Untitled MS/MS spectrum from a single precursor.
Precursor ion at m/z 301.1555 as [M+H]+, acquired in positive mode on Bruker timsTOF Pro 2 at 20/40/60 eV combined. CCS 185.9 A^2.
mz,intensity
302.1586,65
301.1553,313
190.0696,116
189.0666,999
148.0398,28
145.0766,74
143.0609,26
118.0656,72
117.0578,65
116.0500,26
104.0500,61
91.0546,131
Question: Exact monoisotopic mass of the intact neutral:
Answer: 300.1474
Question: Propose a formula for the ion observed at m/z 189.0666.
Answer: C10H9N2O2+
Question: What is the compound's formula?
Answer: C17H20N2O3
Question: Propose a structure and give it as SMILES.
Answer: O=C(OC1CCC(OC)CC1)c1ccc(-n2ccnc2)cc1
